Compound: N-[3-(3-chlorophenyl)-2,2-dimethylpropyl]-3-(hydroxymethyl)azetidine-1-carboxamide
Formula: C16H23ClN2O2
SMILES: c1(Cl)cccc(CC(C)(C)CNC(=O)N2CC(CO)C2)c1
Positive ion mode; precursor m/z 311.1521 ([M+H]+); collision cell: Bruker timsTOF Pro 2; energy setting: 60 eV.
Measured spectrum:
**ABUNDANT, above 30% of base peak** 125.0159; 103.0547
**LESS ABUNDANT, 5-30%** 89.0388; 77.0387; 88.0761; 99.0002; 139.0318
